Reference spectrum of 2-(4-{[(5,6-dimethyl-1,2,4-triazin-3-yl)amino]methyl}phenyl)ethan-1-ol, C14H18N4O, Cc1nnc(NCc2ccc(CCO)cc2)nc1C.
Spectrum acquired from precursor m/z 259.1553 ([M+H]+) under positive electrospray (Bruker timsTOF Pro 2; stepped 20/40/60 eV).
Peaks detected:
mass	Abund	annotation
77.0391	19	C6H5+
79.0548	16	C6H7+
91.0547	14	C7H7+
103.0547	14	C8H7+
105.0704	100	C8H9+
115.0545	10	C9H7+
117.0702	47	C9H9+
125.0826	16	C5H9N4+
135.0807	82	C9H11O+
137.0824	7	C6H9N4+
259.1556	68	C14H19N4O+
